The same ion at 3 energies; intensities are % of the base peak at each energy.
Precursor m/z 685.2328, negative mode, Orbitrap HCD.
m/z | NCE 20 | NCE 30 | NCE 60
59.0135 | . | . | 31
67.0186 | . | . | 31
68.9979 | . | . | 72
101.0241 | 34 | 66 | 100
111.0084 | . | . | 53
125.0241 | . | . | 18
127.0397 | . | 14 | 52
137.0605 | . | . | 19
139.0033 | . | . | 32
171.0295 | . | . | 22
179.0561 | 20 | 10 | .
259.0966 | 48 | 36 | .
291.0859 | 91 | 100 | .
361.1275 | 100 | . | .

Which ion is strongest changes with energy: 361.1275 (C19H21O7-) at the low end, 101.0241 (C4H5O3-) at the high end.
Adduct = [M-H]-
Fragments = 361.1275 C19H21O7-; 291.0859 C15H15O6-; 259.0966 C15H15O4-; 179.0561 C6H11O6-; 171.0295 C7H7O5-; 139.0033 C6H3O4-; 137.0605 C8H9O2-; 127.0397 C6H7O3-
Formula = C31H42O17
Class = Prenol lipids / Terpene glycosides
Np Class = Terpenoids > Monoterpenoids
Name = Excelside b
Smiles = CC=C1C(OC2OC(COC3OC(CO)C(O)C(O)C3O)C(O)C(O)C2O)OC=C(C(=O)OC)C1CC(=O)OCCc1ccc(O)cc1
Main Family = Oleaceae
